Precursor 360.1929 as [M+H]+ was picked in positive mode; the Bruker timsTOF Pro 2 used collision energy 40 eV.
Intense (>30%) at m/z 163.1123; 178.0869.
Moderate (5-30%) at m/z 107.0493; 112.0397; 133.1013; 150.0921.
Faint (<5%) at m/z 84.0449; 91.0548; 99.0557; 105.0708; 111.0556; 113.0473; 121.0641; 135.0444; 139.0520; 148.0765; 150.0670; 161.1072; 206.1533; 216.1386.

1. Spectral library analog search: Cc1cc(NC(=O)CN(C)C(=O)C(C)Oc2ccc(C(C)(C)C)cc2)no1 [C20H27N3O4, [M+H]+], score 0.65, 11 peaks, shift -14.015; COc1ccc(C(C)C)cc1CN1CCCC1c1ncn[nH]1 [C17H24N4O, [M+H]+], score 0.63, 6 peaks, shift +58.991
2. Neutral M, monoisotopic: 359.1845
3. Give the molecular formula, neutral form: C19H25N3O4
4. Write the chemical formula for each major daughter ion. 178.0869 C10H12NO2+, 163.1123 C11H15O+, 150.0921 C9H12NO+, 133.1013 C10H13+, 107.0493 C7H7O+
5. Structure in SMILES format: Cc1cc(NC(=O)CN(C)C(=O)COc2ccc(C(C)(C)C)cc2)no1
